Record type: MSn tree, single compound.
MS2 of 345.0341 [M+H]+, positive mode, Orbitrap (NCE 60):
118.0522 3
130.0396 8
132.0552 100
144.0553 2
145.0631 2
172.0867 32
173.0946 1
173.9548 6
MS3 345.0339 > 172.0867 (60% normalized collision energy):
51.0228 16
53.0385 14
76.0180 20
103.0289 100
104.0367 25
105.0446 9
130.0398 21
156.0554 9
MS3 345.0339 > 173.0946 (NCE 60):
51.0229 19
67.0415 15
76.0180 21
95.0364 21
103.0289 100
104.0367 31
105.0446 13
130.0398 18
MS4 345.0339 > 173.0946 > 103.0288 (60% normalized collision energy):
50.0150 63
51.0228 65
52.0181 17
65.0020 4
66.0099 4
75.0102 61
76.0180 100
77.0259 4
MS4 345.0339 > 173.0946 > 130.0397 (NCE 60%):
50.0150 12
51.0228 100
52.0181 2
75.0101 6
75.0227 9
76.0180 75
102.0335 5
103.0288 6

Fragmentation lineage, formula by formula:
C15H14BrN4O+ -(C5H4BrNO)-> C10H10N3+
C15H14BrN4O+ -(C5H3BrNO)-> C10H11N3+ -(C4H8N)-> C6H3N2+
C15H14BrN4O+ -(C5H3BrNO)-> C10H11N3+ -(C3H7)-> C7H4N3+
Question: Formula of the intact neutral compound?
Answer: C15H13BrN4O
Question: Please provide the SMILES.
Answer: N#Cc1cc(N2CCC(Oc3ccncc3Br)C2)ccn1
Question: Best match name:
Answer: 4-{3-[(3-bromopyridin-4-yl)oxy]pyrrolidin-1-yl}pyridine-2-carbonitrile
